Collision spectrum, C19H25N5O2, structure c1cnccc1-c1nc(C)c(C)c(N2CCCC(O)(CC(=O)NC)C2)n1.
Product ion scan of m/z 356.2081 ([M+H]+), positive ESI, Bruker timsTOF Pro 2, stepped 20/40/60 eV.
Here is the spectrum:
[
m/z = 356.2092 h = 100 annotation = C19H26N5O2+
m/z = 283.1561 h = 66 annotation = C16H19N4O+
m/z = 338.1984 h = 32 annotation = C19H24N5O+
m/z = 213.1140 h = 32 annotation = C12H13N4+
m/z = 279.1610 h = 16 annotation = C17H19N4+
m/z = 138.0918 h = 12 annotation = C8H12NO+
m/z = 201.1139 h = 10 annotation = C11H13N4+
m/z = 227.1295 h = 8 annotation = C13H15N4+
m/z = 184.0875 h = 7 annotation = C11H10N3+
m/z = 186.1030 h = 7 annotation = C11H12N3+
m/z = 105.0451 h = 5 annotation = C6H5N2+
m/z = 143.0608 h = 5 annotation = C9H7N2+
m/z = 307.1557 h = 4 annotation = C18H19N4O+
m/z = 211.0984 h = 4 annotation = C12H11N4+
m/z = 225.1140 h = 4 annotation = C13H13N4+
]
